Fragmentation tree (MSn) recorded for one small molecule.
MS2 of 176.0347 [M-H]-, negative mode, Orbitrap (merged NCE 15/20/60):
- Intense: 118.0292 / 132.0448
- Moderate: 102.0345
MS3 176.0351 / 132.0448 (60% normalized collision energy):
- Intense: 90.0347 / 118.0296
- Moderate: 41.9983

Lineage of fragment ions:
C9H6NO3-, minus CO2 gives C8H6NO-
Neutral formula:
C9H7NO3
Proposed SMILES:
c1ccc2c(CC(=O)O)noc2c1
